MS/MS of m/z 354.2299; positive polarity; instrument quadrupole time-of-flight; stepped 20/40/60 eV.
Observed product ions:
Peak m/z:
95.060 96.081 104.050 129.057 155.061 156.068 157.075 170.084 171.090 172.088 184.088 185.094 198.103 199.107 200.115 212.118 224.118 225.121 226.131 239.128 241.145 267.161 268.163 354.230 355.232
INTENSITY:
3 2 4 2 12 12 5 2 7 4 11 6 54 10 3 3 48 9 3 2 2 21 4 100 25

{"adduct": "[M+H]+", "neutral_mass": "353.2216", "precursor_ion": "C20H28N5O+", "fragments": "267.161 C16H19N4+; 224.118 C14H14N3+; 198.103 C12H12N3+; 156.068 C10H8N2+; 155.061 C10H7N2+", "formula": "C20H27N5O", "rdbe": "10", "groups": "amide; tertiary amine; aniline nitrogen; benzene ring; piperazine; pyrimidine", "smiles": "CCCNC(=O)C(C)N1CCN(c2ccnc(-c3ccccc3)n2)CC1"}
